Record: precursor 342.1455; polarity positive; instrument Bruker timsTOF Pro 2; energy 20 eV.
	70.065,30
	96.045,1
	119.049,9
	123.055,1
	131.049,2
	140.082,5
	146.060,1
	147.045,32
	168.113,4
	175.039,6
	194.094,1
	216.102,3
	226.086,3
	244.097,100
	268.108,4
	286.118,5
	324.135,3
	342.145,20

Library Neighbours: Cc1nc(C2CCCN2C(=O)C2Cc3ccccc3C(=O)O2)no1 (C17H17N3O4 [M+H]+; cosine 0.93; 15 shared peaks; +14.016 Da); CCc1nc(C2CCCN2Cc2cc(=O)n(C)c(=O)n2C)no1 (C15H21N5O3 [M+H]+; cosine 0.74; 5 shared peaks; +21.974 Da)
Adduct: [M+H]+
Formula: C18H19N3O4
Fragments: 286.118 C15H16N3O3+, 268.108 C15H14N3O2+, 244.097 C14H14NO3+, 175.039 C10H7O3+, 147.045 C9H7O2+, 140.082 C6H10N3O+, 119.049 C8H7O+, 70.065 C4H8N+
Diagnostic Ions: 70.065 = pyrrolinium (proline/pyrrolidine immonium)
Smiles: CCc1nc(C2CCCN2C(=O)C2Cc3ccccc3C(=O)O2)no1
